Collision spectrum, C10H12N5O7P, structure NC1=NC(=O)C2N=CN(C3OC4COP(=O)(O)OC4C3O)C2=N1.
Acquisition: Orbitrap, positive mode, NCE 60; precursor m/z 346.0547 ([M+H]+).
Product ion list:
110.035	5
128.045	3
135.030	9
152.057	100
153.041	20
